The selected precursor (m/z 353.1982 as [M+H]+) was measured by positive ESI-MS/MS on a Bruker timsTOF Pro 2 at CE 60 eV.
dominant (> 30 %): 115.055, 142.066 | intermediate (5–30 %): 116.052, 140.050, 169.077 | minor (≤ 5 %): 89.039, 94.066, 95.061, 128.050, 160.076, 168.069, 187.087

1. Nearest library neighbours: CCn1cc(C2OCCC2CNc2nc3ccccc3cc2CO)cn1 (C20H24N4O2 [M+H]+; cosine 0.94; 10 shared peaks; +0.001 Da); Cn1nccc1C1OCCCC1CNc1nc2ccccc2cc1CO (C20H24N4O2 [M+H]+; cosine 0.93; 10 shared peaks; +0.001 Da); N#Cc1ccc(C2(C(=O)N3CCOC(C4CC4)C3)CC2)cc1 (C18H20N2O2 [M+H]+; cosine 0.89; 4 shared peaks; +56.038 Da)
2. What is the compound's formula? C20H24N4O2
3. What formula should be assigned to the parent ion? C20H25N4O2+
4. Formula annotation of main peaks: 169.077 C11H9N2+, 168.069 C11H8N2+, 142.066 C10H8N+, 140.050 C10H6N+, 116.052 C8H6N+
5. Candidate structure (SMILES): Cn1cc(C2OCCCC2CNc2nc3ccccc3cc2CO)cn1
